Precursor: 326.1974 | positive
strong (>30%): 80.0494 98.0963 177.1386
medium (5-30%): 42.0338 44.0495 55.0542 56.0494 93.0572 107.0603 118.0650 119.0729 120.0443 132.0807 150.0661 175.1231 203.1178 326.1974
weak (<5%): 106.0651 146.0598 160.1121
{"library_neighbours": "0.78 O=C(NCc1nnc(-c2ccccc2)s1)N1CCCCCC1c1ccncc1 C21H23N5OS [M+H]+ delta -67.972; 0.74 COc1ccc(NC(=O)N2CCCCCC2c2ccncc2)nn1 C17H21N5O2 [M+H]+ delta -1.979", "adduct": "[M+H]+", "formula": "C18H23N5O", "precursor_ion": "C18H24N5O+", "smiles": "Cc1nccc(CNC(=O)N2CCCCCC2c2ccncc2)n1", "name": "N-[(2-methylpyrimidin-4-yl)methyl]-2-(pyridin-4-yl)azepane-1-carboxamide", "instrument": "Orbitrap ID-X, MSn scans merged into one pseudo-MS2", "collision_energy": "NCE 15/20/30/40/60 merged"}
